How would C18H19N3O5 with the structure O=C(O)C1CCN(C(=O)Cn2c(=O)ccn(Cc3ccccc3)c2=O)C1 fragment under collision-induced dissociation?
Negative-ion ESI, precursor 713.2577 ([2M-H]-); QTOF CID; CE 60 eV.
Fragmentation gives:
99.0197 8
114.0566 21
153.0670 100
158.0606 4
356.1254 89
